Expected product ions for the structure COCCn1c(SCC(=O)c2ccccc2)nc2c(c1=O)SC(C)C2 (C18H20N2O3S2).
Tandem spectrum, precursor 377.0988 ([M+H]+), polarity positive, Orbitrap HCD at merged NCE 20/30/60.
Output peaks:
-----
(59.049 7.3) C3H7O+
(68.049 5.9)
(91.054 20.0) C7H7+
(105.033 9.2) C7H5O+
(159.035 18.0)
(183.989 9.9) C7H6NOS2+
(193.043 12.0) C9H9N2OS+
(195.059 4.3) C9H11N2OS+
(207.059 9.2) C10H11N2OS+
(208.067 15.8) C10H12N2OS+
(210.999 17.3) C8H7N2OS2+
(225.015 21.9) C9H9N2OS2+
(226.023 18.6) C9H10N2OS2+
(240.039 4.6) C10H12N2OS2+
(345.073 100.0) C17H17N2O2S2+
(377.099 47.7) C18H21N2O3S2+
-----
